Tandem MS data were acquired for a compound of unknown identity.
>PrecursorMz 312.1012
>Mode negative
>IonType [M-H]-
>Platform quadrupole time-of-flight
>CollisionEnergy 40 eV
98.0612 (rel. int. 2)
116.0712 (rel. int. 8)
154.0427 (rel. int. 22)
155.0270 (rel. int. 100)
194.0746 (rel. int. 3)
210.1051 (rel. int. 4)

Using [M-H]-, the arithmetic 312.1012 + 1.0073 gives 313.1085 Da for M.
Formula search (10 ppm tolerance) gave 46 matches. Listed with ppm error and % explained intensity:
C14H12FN7O -0.8 ppm, 100%
C15H20ClNO4 +1.2 ppm, 100%
C14H20NO5P +1.8 ppm, 100%
C13H16FN3O5 +3.4 ppm, 100%
C16H15N3O4 +7.1 ppm, 100%
C16H15N3O4 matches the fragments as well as C15H20ClNO4; still, the formula is C15H20ClNO4 (+1.2 ppm, RDBE 6).
Going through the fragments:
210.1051 C12H17ClN-, loss of C3H2O4
155.0270 C8H8ClO-, loss of C7H11NO3
154.0427 C8H9ClN-, loss of C7H10O4
116.0712 C5H10NO2-, loss of C10H9ClO2
Structure: Cc1cc(OCC(=O)NC(C)CCC(=O)O)cc(C)c1Cl (C15H20ClNO4).
